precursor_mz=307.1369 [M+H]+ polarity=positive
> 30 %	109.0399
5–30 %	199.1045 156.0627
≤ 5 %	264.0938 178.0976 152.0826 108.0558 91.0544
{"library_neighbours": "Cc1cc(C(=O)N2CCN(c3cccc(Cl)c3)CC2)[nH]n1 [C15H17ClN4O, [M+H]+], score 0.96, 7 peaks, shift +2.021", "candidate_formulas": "C15H16F2N4O (+1.3 ppm), C12H22F4O2S (+6.4 ppm), C11H22ClF3N2O2 (-8.4 ppm), C14H26O3S2 (-8.9 ppm); 35 CHNOPSFCl formulas within 10 ppm", "formula": "C15H16F2N4O", "precursor_ion": "C15H17F2N4O+", "smiles": "Cc1cc(C(=O)N2CCN(c3cc(F)ccc3F)CC2)[nH]n1", "instrument": "Bruker timsTOF Pro 2", "collision_energy": "40 eV", "ccs": "170.3"}
